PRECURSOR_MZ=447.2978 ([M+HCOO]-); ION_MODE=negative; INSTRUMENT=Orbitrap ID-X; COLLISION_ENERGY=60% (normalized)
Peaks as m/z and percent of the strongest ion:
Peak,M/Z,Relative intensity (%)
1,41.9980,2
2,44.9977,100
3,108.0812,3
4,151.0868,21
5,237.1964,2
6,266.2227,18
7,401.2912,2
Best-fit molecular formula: C23H38N4O2. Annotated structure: Cc1[nH]c(C(=O)N2CCC(CC(=O)NCCN3CCCCCC3)CC2)c(C)c1C.
